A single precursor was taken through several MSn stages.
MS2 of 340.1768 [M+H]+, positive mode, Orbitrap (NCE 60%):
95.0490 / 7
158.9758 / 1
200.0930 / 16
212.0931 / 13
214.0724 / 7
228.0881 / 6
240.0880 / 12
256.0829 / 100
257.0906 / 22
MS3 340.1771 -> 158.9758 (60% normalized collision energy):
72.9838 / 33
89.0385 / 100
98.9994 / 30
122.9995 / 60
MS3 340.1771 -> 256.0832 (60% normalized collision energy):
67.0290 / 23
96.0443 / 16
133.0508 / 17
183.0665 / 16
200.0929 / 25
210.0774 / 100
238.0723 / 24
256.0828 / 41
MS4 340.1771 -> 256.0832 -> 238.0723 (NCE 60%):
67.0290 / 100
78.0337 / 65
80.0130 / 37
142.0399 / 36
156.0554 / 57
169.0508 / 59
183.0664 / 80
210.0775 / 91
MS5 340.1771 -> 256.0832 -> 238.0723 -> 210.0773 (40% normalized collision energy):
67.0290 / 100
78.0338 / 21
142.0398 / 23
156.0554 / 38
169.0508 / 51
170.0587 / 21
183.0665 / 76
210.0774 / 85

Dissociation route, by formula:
C18H22N5O2+ -(C6H12)-> C12H10N5O2+ -(H2O)-> C12H8N5O+ -(CO)-> C11H8N5+
Which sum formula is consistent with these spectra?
C18H21N5O2
What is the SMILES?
c1(Nc2ncnc3c2ncn3C)ccc(OC)c(OC2CCCC2)c1
